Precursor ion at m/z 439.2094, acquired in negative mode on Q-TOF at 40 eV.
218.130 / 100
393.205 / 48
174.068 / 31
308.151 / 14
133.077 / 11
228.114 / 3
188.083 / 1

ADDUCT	[M+HCOO]-
FORMULA	C21H26N6O2
NEUTRAL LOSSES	CH2O2 (formic acid from the adduct) to 393.205
RDBE	12
GROUPS	amide; benzene ring; imidazole; pyrazole
SMILES	C1c2c(C(=O)NC(C)C)cnn2CCC1CNC(=O)c1ccc2c(c1)ncn2C
